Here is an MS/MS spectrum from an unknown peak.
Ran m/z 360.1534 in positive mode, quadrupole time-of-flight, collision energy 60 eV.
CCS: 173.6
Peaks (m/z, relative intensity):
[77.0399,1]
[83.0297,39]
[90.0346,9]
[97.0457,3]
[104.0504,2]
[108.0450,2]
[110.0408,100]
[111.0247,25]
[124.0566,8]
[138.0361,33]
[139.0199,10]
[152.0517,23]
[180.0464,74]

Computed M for [M+H]+: 360.1534 - 1.0073 = 359.1461
Mass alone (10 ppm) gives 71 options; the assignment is C16H20F3N3O3, error +1.2 ppm, RDBE 7.
Main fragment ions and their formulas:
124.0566 C4H8F2NO+, loss of C12H13FN2O2
110.0408 C3H6F2NO+, loss of C13H15FN2O2
90.0346 C3H5FNO+, loss of C13H16F2N2O2
83.0297 C2H5F2O+, loss of C14H16FN3O2
Solution: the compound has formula C16H20F3N3O3 and SMILES C(C)(=O)Nc1ccc(F)c(C(=O)N2CCN(CC(F)(F)CO)CC2)c1.
